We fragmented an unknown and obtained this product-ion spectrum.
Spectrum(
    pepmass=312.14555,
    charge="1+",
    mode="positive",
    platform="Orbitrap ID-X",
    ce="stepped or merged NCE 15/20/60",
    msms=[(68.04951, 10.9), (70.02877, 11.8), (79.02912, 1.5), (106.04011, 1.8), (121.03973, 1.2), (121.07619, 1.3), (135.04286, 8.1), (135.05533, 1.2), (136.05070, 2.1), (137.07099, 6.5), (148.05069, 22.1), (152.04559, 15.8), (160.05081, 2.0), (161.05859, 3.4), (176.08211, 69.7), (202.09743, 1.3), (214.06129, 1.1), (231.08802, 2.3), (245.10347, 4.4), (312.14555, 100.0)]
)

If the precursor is [M+H]+, then M = 312.14555 - 1.0073 = 311.1383 Da.
Candidate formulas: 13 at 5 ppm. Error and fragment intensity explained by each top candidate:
C16H17N5O2 +0.2 ppm, 100%
C8H19ClFN9O -0.8 ppm, 67%
C11H18ClN9 +2.9 ppm, 54%
C13H18FN5O3 -3.5 ppm, 95%
On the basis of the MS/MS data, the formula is C16H17N5O2 (+0.2 ppm; 11 rings and double bonds).
Fragment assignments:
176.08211 C9H10N3O+, loss of C7H8N2O
152.04559 C6H6N3O2+, loss of C10H12N2
148.05069 C7H6N3O+, loss of C9H12N2O
137.07099 C7H9N2O+, loss of C9H9N3O
135.04286 C6H5N3O+, loss of C10H13N2O
Result: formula C16H17N5O2, SMILES O=C(Nc1cnc(CC2CC2)nc1)c1cc(=O)[nH]c(C2CC2)n1
